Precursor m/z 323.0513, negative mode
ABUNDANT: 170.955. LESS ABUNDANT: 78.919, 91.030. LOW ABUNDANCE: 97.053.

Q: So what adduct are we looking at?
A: [M-H]-
Q: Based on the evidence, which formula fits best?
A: C13H17BrN4O
Q: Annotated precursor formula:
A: C13H16BrN4O-
Q: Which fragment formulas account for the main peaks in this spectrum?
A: 170.955 C5H4BrN2-; 91.030 C5H3N2-; 78.919 Br-
Q: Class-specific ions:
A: 78.919 = bromide
Q: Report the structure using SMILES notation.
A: O=C(Nc1ccncc1Br)NC1CC2CCC(C1)N2
Q: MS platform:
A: Bruker timsTOF Pro 2
Q: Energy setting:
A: 40 eV
Q: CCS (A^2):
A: 169.9
